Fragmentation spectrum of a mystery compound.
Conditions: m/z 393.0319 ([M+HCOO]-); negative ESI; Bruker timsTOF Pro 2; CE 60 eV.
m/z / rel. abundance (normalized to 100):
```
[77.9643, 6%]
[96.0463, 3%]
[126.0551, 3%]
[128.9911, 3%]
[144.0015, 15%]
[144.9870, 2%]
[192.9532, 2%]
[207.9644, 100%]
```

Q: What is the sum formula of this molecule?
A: C13H14ClFN2O4S
Q: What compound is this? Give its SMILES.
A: c1cc(F)c(Cl)cc1S(=O)(=O)N1CC2(CC(O)CNC2=O)C1
Q: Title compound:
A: 2-(3-chloro-4-fluorobenzenesulfonyl)-8-hydroxy-2,6-diazaspiro[3.5]nonan-5-one
